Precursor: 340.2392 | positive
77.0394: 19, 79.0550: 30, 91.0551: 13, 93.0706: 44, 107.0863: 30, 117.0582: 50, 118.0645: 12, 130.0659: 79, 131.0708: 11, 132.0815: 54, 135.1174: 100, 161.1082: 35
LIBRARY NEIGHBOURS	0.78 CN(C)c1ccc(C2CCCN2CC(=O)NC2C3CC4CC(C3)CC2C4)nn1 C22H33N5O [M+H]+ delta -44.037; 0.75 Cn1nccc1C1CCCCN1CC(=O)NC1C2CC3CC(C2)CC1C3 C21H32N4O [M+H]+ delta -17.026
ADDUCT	[M+H]+
FORMULA	C21H29N3O
RDBE	9
SMILES	O=C(CN1CCCC1c1cccnc1)NC1C2CC3CC(C2)CC1C3
INSTRUMENT	Bruker timsTOF Pro 2
COLLISION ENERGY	60 eV
CCS	188.6
